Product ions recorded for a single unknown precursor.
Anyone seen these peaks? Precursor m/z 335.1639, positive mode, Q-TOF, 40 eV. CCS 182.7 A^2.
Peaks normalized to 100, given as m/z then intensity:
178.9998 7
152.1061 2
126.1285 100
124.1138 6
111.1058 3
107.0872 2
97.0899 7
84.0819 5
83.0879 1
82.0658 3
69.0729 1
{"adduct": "[M+H]+", "formula": "C17H23ClN4O", "smiles": "c1(Cl)ccn2nc(C(=O)N(C)C3CCN(CC)CC3C)cc2c1", "name": "5-chloro-N-(1-ethyl-3-methylpiperidin-4-yl)-N-methylpyrazolo[1,5-a]pyridine-2-carboxamide"}
